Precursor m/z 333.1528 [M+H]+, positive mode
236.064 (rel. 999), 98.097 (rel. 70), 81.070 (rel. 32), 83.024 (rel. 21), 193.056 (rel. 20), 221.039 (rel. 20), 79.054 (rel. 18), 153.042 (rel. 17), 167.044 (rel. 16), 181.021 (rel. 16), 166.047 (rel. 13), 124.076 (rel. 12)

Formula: C17H18F2N4O
Smiles: Fc1cc(F)cc(-c2cc(NC(=O)N3CCCC4CC43)n(C)n2)c1
Instrument: Bruker timsTOF Pro 2
Collision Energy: 40 eV
Ccs: 182.2
